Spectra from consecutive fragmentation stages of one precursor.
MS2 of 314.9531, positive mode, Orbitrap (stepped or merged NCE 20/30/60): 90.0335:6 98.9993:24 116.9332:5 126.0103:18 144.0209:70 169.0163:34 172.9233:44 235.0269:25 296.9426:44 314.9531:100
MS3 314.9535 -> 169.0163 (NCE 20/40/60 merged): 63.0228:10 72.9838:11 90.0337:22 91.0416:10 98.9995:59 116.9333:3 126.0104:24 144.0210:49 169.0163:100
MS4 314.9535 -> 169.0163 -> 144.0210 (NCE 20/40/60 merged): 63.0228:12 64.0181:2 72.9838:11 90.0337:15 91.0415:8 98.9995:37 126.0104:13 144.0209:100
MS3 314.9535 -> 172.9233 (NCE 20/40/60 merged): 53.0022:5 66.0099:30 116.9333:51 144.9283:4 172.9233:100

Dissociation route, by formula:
C11H9BrClN2O2+ -(C4H3BrO)-> C7H6ClN2O+
C11H9BrClN2O2+ -(C6H7ClN2)-> C5H2BrO2+
{"adduct": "[M+H]+", "formula": "C11H8BrClN2O2", "smiles": "c1cc(Cl)c(C)nc1NC(=O)c1ccc(Br)o1"}
